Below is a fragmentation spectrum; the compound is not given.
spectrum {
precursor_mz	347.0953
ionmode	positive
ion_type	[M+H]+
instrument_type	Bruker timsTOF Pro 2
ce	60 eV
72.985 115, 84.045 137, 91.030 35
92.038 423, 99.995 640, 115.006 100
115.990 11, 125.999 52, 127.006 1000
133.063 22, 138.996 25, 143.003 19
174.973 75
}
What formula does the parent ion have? C13H20ClN4O3S+. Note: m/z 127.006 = C5H4ClN2+. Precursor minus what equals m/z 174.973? C8H16N2O2. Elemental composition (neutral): C13H19ClN4O3S. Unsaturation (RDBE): 6. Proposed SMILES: CC(C)(C)N1CC(NS(=O)(=O)c2cc(Cl)cnc2N)CC1=O. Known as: 2-amino-N-(1-tert-butyl-5-oxopyrrolidin-3-yl)-5-chloropyridine-3-sulfonamide.
